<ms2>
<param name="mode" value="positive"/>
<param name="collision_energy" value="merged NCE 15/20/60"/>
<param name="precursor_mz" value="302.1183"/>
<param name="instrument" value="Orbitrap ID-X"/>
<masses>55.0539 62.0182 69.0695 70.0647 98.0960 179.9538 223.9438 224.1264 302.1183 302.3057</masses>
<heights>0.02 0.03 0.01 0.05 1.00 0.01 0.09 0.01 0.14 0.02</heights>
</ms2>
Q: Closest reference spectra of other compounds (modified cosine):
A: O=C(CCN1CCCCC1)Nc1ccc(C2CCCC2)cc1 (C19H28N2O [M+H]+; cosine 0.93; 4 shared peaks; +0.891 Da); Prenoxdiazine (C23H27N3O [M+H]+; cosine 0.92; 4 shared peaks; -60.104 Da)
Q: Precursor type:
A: [M+H]+
Q: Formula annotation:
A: C13H15N7S
Q: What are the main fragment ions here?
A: 98.0960 C6H12N+, 70.0647 C4H8N+
Q: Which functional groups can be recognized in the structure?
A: tertiary amine; piperidine
Q: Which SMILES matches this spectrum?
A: c1cnc(-c2nn3c(CN4CCCCC4)nnc3s2)cn1
